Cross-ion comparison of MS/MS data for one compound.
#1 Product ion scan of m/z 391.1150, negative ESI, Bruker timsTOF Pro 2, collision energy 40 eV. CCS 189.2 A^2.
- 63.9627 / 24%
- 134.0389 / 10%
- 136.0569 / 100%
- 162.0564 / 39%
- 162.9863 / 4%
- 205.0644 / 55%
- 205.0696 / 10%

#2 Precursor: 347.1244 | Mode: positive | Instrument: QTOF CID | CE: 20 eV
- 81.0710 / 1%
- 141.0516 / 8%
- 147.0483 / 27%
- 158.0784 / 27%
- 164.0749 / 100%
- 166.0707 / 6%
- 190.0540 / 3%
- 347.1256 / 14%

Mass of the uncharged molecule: 346.1168 from 391.1150 as [M+HCOO]-, 346.1171 from 347.1244 as [M+H]+.
- Provide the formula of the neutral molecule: C15H20F2N2O3S
- Main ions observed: from the [M+H]+ precursor, 164.0749 C6H14NO2S+, 158.0784 C8H10F2N+, 147.0483 C6H11O2S+, 141.0516 C8H7F2+
- Identified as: 3-[2-(2,6-difluorophenyl)ethyl]-1-[(1,1-dioxo-1lambda6-thian-4-yl)methyl]urea
- Structure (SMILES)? C(Cc1c(F)cccc1F)NC(=O)NCC1CCS(=O)(=O)CC1
